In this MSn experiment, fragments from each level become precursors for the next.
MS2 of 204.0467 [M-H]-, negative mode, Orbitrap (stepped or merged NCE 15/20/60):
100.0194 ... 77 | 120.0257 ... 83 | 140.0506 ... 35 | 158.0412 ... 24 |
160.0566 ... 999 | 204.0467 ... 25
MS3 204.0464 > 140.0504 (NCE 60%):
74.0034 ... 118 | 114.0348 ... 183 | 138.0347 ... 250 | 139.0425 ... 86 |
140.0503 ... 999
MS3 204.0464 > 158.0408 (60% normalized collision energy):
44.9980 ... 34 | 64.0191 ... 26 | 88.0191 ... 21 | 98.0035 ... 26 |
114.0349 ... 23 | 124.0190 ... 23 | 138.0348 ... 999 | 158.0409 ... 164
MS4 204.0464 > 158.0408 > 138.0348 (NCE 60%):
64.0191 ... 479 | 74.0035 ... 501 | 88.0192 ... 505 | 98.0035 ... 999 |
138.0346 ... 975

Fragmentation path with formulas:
C11H7FNO2- -(CHFO2)-> C10H6N-
C11H7FNO2- -(CH2O2)-> C10H5FN- -(FH)-> C10H4N-
formula	C11H8FNO2
smiles	Fc1cc(C#N)cc(C2(C(=O)O)CC2)c1
